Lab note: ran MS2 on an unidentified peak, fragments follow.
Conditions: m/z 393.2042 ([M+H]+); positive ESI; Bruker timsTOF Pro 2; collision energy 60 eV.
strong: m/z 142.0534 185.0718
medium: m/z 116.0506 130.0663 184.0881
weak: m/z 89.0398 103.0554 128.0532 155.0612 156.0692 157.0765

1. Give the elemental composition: C21H24N6O2
2. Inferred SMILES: N1(c2nc(C)cc(OC)n2)CCN(C(=O)c2cc(C)n(-c3ccccc3)n2)CC1
